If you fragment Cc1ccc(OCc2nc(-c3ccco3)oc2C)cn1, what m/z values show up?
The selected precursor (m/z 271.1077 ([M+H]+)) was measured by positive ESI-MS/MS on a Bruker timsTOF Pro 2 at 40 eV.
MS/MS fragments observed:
82.066	3
94.030	11
95.014	3
110.061	100
162.056	8
